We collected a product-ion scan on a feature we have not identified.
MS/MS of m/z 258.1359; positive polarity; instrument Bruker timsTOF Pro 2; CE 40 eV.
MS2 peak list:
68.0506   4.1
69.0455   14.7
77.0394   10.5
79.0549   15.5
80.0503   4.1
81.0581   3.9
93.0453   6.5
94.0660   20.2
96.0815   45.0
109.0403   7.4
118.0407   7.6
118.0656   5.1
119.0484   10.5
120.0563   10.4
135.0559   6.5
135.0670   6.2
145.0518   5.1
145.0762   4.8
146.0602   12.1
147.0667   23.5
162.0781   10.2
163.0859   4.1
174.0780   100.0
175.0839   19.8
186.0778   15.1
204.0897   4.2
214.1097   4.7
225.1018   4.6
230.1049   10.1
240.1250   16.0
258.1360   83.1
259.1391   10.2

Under [M+H]+, neutral M equals 258.1359 - 1.0073 = 257.1286 Da.
Candidates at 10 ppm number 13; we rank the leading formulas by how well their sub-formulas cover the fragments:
C13H15N5O +3.7 ppm, 92%
C10H16FN5O2 -0.7 ppm, 46%
C11H20N3O2P -2.7 ppm, 41%
C10H19N5OS -9.4 ppm, 40%
Preferred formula C13H15N5O -- +3.7 ppm, RDBE 9, strongest fragment support.
Assigned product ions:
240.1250 C13H14N5+, loss of water (H2O)
186.0778 C9H8N5+, loss of C4H8O
174.0780 C8H8N5+, loss of C5H8O
147.0667 C7H7N4+, loss of C6H9NO
96.0815 C6H10N+, loss of C7H6N4O
94.0660 C6H8N+, loss of C7H8N4O
79.0549 C6H7+, loss of C7H9N5O
77.0394 C6H5+, loss of C7H11N5O
69.0455 C3H5N2+, loss of C10H11N3O
These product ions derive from OC1CN(c2cc(-n3ccnc3)ncn2)CC12CC2, molecular formula C13H15N5O.
